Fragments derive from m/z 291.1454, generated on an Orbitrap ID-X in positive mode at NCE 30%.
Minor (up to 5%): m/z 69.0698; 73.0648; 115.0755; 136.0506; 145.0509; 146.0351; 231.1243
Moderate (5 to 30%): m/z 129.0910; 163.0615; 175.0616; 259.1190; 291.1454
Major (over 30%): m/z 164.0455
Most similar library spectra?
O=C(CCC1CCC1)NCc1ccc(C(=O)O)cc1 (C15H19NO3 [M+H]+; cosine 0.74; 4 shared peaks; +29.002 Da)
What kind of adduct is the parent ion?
[M+H]+
Candidate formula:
C14H18N4O3
Top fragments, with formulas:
259.1190 C13H15N4O2+, 175.0616 C8H7N4O+, 163.0615 C7H7N4O+, 129.0910 C7H13O2+, 73.0648 C4H9O+
Neutral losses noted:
CH4O (methanol) to 259.1190
Notes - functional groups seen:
ester; amide; methoxy; pyridine; imidazole
Report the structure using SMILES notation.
COC(=O)C(C)(C)CCNC(=O)c1ccnc2nc[nH]c12
